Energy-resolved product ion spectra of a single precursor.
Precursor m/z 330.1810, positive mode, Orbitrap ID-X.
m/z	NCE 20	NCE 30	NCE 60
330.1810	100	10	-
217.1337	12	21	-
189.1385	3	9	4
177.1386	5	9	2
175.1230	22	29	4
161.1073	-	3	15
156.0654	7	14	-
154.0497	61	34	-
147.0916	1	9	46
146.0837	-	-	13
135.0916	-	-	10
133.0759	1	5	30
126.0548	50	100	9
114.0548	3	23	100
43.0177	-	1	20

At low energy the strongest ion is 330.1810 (C18H24N3O3+), but at high energy 114.0548 (C5H8NO2+) outgrows it.
{"adduct": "[M+H]+", "fragments": "217.1337 C13H17N2O+, 175.1230 C11H15N2+, 161.1073 C10H13N2+, 156.0654 C7H10NO3+, 154.0497 C7H8NO3+, 147.0916 C9H11N2+, 146.0837 C9H10N2+, 133.0759 C8H9N2+", "formula": "C18H23N3O3", "smiles": "Cc1cc(COCC(=O)N2c3ccccc3N(C)CCC2C)no1"}
